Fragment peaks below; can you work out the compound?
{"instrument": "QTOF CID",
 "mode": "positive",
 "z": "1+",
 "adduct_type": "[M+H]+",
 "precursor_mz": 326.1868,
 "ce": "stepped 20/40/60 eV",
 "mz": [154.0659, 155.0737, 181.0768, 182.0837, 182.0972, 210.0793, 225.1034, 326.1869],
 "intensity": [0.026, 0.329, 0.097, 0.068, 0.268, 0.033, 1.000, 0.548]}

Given [M+H]+, one obtains M = 326.1868 - 1.0073 = 325.1795 Da.
Only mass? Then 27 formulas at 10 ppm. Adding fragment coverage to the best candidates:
C10H25FN7O2P +1.2 ppm, 94%
C19H23N3O2 +1.5 ppm, 96%
C12H20FN9O +6.3 ppm, 90%
Best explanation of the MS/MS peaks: C19H23N3O2 (+1.5 ppm, RDBE 10).
Working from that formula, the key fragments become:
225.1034 C14H13N2O+, loss of C5H11NO
210.0793 C13H10N2O+, loss of C6H14NO
182.0972 C13H12N+, loss of C6H12N2O2
182.0837 C12H10N2+, loss of C7H14NO2
181.0768 C12H9N2+, loss of C7H15NO2
155.0737 C11H9N+, loss of C8H15N2O2
Solution: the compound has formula C19H23N3O2 and SMILES CC(NC(=O)N(CCO)C1CC1)c1ccc(-c2ccncc2)cc1.
